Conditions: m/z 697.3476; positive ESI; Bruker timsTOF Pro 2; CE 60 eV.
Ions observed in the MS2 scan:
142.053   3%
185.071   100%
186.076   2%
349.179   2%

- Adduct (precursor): [2M+H]+
- Proposed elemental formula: C19H20N6O
- Enter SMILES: Cn1cc(C(=O)N2CCN(c3cnccn3)CC2)c(-c2ccccc2)n1
